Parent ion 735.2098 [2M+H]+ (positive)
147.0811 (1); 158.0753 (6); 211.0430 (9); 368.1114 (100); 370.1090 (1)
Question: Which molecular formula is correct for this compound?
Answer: C16H21N3O3S2
Question: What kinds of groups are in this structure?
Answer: sulfonamide; benzene ring
Question: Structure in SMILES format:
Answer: CC1(C)Cc2cccc(S(=O)(=O)Nc3nnc(C(C)(C)C)s3)c2O1
Question: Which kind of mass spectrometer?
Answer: Bruker timsTOF Pro 2
Question: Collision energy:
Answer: 20/40/60 eV combined
Question: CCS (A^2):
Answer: 256.4
